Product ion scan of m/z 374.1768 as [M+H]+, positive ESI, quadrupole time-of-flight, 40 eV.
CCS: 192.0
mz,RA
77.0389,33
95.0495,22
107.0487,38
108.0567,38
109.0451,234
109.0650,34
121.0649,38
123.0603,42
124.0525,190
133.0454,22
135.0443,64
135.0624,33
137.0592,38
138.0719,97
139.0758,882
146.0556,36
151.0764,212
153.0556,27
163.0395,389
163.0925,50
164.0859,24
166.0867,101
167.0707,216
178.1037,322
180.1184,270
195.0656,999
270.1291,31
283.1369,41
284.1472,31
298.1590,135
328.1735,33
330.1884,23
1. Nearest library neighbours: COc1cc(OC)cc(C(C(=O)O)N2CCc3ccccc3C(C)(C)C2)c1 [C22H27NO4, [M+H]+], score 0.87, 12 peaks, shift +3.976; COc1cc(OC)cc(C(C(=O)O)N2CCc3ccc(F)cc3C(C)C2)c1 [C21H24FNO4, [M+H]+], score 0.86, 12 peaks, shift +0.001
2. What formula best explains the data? C21H24FNO4
3. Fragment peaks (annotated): 195.0656 C10H11O4+, 180.1184 C11H15FN+, 178.1037 C11H13FN+, 163.0395 C9H7O3+, 139.0758 C8H11O2+
4. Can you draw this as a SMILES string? COc1cc(OC)cc(C(C(=O)O)N2CC(c3ccc(F)cc3)CC2C)c1
